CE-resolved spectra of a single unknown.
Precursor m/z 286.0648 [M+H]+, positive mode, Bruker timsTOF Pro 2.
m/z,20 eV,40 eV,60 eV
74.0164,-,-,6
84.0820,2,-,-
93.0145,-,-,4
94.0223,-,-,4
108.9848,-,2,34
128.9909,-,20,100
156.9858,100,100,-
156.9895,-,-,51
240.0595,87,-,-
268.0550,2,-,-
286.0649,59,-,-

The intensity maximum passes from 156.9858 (C7H3ClFO+) at low energy to 128.9909 (C6H3ClF+) at high energy.
Formula: C13H13ClFNO3
Smiles: CC1(C(=O)O)CCN(C(=O)c2cc(Cl)ccc2F)C1
